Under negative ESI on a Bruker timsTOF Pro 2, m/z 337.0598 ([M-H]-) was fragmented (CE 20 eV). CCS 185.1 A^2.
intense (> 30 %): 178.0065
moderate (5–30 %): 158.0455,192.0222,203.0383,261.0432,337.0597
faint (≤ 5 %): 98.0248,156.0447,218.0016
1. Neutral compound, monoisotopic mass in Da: 338.0669
2. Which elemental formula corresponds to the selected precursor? C15H14ClN2O5-
3. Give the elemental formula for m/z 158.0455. C6H8NO4-
4. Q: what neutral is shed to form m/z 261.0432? C2H4O3
5. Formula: C15H15ClN2O5
6. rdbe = 9
7. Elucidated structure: COCC(NC(=O)COc1ccc(Cl)c2cccnc12)C(=O)O
